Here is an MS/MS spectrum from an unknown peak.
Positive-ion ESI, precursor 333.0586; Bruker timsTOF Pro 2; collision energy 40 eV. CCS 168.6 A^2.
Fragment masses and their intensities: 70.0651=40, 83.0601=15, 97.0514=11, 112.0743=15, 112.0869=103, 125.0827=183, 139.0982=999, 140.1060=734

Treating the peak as [M+H]+ leaves a neutral of 333.0586 - 1.0073 = 332.0513 Da.
106 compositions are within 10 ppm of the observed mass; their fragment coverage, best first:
C13H12N6OS2 -0.2 ppm, 100%
C12H14ClFN4O2S +1.0 ppm, 100%
C10H13N4O7P -2.6 ppm, 100%
Fragment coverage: C12H14ClFN4O2S equals C13H12N6OS2. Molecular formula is C12H14ClFN4O2S (+1.0 ppm, RDBE 7).
Annotated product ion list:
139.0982 C6H11N4+, loss of C6H4ClFO2S
125.0827 C5H9N4+, loss of C7H6ClFO2S
112.0869 C5H10N3+, loss of C7H5ClFNO2S
Substructure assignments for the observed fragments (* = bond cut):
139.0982 *Nc1nc(C(C)C)nn1C
What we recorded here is 2-chloro-5-fluoro-N-[1-methyl-3-(propan-2-yl)-1H-1,2,4-triazol-5-yl]benzene-1-sulfonamide, with formula C12H14ClFN4O2S and SMILES S(=O)(=O)(Nc1nc(C(C)C)nn1C)c1cc(F)ccc1Cl.
